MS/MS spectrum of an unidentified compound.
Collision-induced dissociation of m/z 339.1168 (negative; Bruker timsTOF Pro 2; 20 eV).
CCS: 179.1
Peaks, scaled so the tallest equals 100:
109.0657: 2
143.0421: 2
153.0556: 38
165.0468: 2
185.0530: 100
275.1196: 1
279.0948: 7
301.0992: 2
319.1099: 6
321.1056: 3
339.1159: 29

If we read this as [M-H]-, the neutral should be 339.1168 + 1.0073 = 340.1241 Da.
formula_candidates=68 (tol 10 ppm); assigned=C16H18F2N2O4; error=+1.8 ppm; rdbe=8
Given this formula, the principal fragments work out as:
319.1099 C16H16FN2O4-, loss of hydrogen fluoride (FH)
279.0948 C14H13F2N2O2-, loss of C2H4O2
185.0530 C8H7F2N2O-, loss of C8H10O3
153.0556 C8H9O3-, loss of C8H8F2N2O
Bond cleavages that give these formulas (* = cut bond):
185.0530 *Nc1cc(NC(C)=O)c(F)cc1F
153.0556 *C(=O)CC1(C(=O)O)CCCC1
Compound: CC(=O)Nc1cc(NC(=O)CC2(C(=O)O)CCCC2)c(F)cc1F; Formula: C16H18F2N2O4
